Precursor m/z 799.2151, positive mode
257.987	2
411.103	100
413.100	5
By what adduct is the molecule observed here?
[2M+Na]+
Write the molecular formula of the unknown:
C16H24N2O5S2
Instrument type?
Bruker timsTOF Pro 2
Which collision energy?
20/40/60 eV combined
CCS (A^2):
270.3
